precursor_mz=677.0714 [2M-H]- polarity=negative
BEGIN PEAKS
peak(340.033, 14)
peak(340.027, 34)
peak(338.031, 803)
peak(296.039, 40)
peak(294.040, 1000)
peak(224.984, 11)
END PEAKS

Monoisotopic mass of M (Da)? 339.0388. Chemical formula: C12H12F3NO5S. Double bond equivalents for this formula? 6. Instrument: Bruker timsTOF Pro 2. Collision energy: 40 eV. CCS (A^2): 224.0.
